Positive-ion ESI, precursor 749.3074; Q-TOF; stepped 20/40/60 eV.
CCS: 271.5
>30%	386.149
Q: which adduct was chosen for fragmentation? [2M+Na]+
Candidate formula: C21H21N3O3
